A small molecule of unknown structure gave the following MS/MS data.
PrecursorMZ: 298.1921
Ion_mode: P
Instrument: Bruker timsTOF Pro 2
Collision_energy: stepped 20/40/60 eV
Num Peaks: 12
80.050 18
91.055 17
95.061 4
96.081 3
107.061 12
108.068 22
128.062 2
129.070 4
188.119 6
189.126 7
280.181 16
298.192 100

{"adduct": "[M+H]+", "formula": "C18H23N3O", "name": "{1-[(2-aminopyridin-4-yl)methyl]-3-phenylpiperidin-3-yl}methanol", "smiles": "c1cc(CN2CCCC(CO)(c3ccccc3)C2)cc(N)n1"}
